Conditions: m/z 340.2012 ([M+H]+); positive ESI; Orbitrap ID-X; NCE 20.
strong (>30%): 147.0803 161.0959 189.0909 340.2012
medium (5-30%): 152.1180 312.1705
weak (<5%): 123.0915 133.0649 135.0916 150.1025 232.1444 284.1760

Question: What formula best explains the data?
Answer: C20H25N3O2
Question: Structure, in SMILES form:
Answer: c1(OC)ccc(C2(C(=O)N3CCC(c4cnn(C)c4)C3)CCC2)cc1
